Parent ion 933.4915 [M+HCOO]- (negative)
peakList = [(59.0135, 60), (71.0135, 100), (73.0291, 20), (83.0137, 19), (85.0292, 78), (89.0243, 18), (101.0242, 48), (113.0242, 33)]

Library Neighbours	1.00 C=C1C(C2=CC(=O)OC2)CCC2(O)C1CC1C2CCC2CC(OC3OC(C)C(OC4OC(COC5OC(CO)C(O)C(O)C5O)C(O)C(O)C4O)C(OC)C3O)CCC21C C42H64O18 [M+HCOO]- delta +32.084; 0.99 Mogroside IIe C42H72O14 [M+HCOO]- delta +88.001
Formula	C41H76O20
Class	Fatty Acyls / Fatty acyl glycosides
Smiles	COC(=O)CC(CCCCCCCCCCCC(CCCCCC(C)OC1OC(CO)C(O)C(O)C1O)OC1OC(CO)C(O)C(O)C1O)OC1OC(CO)C(O)C(O)C1O
Name	methyl 3,15,21-tris[[3,4,5-trihydroxy-6-(hydroxymethyl)oxan-2-yl]oxy]docosanoate
Instrument	Orbitrap ID-X
Collision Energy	NCE 60
